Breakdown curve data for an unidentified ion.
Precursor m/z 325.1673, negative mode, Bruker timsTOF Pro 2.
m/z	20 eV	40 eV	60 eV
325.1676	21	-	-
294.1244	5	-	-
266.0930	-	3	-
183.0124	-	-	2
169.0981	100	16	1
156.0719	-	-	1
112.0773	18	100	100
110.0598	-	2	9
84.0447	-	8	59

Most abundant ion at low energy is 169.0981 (C8H13N2O2-); at high energy it is 112.0773 (C6H10NO-).
Adduct: [M-H]-
Fragments: 169.0981 C8H13N2O2-, 112.0773 C6H10NO-, 84.0447 C4H6NO-
Formula: C18H22N4O2
Smiles: CNC(=O)C1(C(=O)N(C)Cc2nc(-c3ccccc3)c[nH]2)CCC1
